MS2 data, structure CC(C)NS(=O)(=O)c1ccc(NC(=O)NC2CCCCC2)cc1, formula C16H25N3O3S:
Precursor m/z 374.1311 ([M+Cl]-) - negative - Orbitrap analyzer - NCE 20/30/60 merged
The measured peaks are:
- dominant (above 30% of base peak): 213.0692 / 338.1533 [C16H24N3O3S-]
- intermediate (5-30%): 92.0499 [C6H6N-] / 105.9961 [C2H4NO2S-] / 121.0196 [C3H7NO2S-] / 136.0066 / 155.0038 / 374.1298
